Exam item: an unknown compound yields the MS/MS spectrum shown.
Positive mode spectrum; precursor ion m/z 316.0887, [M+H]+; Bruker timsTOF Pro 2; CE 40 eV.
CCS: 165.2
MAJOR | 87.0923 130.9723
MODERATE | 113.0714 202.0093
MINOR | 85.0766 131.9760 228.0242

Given [M+H]+, one obtains M = 316.0887 - 1.0073 = 315.0814 Da.
Accurate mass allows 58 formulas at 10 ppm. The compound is C13H18ClN3O2S (+1.9 ppm, 6 rings plus double bonds).
Here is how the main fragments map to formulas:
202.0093 C8H9ClNOS+, loss of C5H10N2O
130.9723 C5H4ClS+, loss of C8H15N3O2
113.0714 C5H9N2O+, loss of C8H10ClNOS
87.0923 C4H11N2+, loss of C9H8ClNO2S
Bond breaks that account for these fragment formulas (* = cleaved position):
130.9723 *Cc1ccc(Cl)s1
87.0923 *N1CCN(*)CC1
Matched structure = 4-[2-(5-chlorothiophen-2-yl)acetyl]-N-ethylpiperazine-1-carboxamide, C13H18ClN3O2S, CCNC(=O)N1CCN(C(=O)Cc2ccc(Cl)s2)CC1
